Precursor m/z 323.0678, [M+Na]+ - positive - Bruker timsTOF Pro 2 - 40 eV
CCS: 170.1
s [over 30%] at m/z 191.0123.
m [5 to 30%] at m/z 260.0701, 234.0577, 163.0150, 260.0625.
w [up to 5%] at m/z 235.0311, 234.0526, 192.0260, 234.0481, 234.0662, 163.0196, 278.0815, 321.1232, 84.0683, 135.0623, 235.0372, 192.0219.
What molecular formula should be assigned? C12H16N2O5S. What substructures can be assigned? carboxylic acid; amide; sulfonamide; benzene ring. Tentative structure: Cc1ccc(S(=O)(=O)NC(CCC(N)=O)C(=O)O)cc1.
